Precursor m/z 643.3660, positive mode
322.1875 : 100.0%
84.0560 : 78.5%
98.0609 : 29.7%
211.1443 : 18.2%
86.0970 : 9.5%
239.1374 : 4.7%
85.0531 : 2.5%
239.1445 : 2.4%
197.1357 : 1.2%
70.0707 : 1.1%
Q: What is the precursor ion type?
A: [2M+H]+
Q: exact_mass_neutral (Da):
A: 321.1801
Q: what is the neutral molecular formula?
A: C15H23N5O3
Q: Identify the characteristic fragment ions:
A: 86.0970 = leucine/isoleucine immonium
Q: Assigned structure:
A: CC(C)CC(NC(=O)C1CCC(=O)N1C)C(=O)Nc1cc[nH]n1
Q: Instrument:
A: Bruker timsTOF Pro 2
Q: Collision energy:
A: 20/40/60 eV combined
Q: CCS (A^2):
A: 250.9
